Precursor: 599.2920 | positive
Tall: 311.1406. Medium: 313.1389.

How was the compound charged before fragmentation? [2M+Na]+
Which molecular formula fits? C13H24N2O3S
Instrument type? Bruker timsTOF Pro 2
Which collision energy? stepped 20/40/60 eV
CCS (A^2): 236.1
